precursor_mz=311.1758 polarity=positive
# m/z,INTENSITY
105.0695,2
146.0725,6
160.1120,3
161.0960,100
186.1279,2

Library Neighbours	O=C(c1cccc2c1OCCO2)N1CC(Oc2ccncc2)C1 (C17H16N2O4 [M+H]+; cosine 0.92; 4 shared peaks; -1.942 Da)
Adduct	[M+H]+
Candidate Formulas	C11H24ClFN6O (+0.3 ppm), C19H22N2O2 (+1.3 ppm), C16H23FN2O3 (-2.4 ppm), C14H23ClN6 (+4.0 ppm); 14 CHNOPSFCl formulas within 5 ppm
Formula	C19H22N2O2
Fragments	161.0960 C11H13O+; 146.0725 C10H10O+
Smiles	C1C(Oc2ccncc2)CN1C(=O)c1ccc(C(C)(C)C)cc1
Instrument	Orbitrap ID-X
Collision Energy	NCE 60
